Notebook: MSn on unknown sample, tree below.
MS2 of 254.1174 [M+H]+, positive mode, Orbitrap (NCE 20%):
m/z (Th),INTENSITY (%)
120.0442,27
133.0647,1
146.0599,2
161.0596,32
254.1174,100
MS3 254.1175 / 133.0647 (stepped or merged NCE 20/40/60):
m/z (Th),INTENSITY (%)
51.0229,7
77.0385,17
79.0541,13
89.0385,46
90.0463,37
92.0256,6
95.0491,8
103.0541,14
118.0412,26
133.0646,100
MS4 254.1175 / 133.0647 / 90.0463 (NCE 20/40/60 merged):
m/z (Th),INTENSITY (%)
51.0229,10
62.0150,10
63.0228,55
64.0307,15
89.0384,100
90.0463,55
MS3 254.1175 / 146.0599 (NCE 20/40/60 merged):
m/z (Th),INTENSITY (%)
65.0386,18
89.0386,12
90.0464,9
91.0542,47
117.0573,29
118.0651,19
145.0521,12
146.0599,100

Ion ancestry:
C16H16NO2+, minus C7H7NO gives C9H9O+, minus C2H3O gives C7H6+
C16H16NO2+, minus C7H8O gives C9H8NO+
Which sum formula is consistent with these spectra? C16H15NO2. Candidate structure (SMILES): COc1ccc(C=CC(=O)c2ccc(N)cc2)cc1.
